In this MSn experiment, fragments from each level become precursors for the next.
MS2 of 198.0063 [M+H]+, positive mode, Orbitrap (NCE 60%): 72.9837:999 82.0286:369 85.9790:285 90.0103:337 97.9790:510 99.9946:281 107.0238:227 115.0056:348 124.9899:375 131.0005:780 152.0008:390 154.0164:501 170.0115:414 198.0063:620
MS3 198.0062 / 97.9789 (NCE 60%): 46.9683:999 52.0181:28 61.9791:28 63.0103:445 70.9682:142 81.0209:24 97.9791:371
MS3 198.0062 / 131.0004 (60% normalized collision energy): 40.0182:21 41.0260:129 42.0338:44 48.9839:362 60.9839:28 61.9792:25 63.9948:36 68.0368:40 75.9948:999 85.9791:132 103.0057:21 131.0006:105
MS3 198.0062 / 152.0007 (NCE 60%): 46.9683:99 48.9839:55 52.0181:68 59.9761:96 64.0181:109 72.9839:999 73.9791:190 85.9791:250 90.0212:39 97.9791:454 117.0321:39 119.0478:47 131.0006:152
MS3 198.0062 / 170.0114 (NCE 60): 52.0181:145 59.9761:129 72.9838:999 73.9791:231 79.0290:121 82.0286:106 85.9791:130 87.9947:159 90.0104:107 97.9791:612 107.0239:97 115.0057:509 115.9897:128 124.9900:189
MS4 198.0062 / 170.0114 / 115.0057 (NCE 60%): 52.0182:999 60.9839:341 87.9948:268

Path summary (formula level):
C7H5ClN3O2+, minus CH2O2 gives C6H3ClN3+
C7H5ClN3O2+, minus CO gives C6H5ClN3O+, minus C2HNO gives C4H4ClN2+
formula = C7H4ClN3O2
smiles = O=C(O)c1cn2cc(Cl)cnc2n1
name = 6-Chloroimidazo[1,2-a]pyrimidine-2-carboxylic acid
